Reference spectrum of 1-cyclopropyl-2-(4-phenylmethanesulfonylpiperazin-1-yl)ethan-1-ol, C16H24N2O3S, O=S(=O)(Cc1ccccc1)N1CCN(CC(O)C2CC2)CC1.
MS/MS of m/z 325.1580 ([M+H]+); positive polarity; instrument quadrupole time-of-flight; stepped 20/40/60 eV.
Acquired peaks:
abundant [> 30 %]: 91.055 [C7H7+] 307.148 [C16H23N2O2S+] 325.159 [C16H25N2O3S+]
less abundant [5–30 %]: 151.123 [C9H15N2+] 152.131 [C9H16N2+] 243.186
low abundance [≤ 5 %]: 99.092 [C5H11N2+] 107.074 [C7H9N+]
CCS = 178.1
